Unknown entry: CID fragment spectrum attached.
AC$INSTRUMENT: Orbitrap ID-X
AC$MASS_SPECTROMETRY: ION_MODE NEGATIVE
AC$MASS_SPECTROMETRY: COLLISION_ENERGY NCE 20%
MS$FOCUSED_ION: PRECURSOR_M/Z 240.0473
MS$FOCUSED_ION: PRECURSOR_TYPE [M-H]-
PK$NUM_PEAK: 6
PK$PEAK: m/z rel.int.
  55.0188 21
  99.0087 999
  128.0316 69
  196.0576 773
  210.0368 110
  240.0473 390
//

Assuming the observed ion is [M-H]-, M is 240.0473 + 1.0073 = 241.0546 Da.
10 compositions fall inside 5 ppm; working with C11H9F2NO3 (-2.0 ppm; RDBE 7).
Breaking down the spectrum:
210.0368 C10H6F2NO2-, loss of formaldehyde (CH2O)
196.0576 C10H8F2NO-, loss of carbon dioxide (CO2)
128.0316 C6H4F2N-, loss of C5H4O3
99.0087 C4H3O3-, loss of C7H5F2N
Portions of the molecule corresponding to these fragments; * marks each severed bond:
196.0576 *C1CC(=O)N(c2cc(F)cc(F)c2)C1
128.0316 *N(*)c1cc(F)cc(F)c1
99.0087 *C(=O)CC(*)C(=O)O
Everything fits O=C(O)C1CC(=O)N(c2cc(F)cc(F)c2)C1, a C11H9F2NO3 molecule.
